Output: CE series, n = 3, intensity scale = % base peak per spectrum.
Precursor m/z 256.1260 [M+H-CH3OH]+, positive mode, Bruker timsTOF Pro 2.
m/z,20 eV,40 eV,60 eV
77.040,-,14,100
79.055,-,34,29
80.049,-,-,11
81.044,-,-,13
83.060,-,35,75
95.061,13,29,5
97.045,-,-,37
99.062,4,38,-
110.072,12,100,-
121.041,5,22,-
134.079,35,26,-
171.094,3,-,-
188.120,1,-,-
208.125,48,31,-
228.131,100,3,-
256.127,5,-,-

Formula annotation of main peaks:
228.131 C11H16F2N3+; 134.079 C6H10F2N+; 121.041 C6H5N2O+; 99.062 C6H8F+; 97.045 C6H6F+; 83.060 C4H7N2+; 81.044 C4H5N2+; 80.049 C5H6N+
Based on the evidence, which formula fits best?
C13H19F2N3O2
Structure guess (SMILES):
COC(C(=O)NC1CCC(F)(F)CC1)c1cnn(C)c1
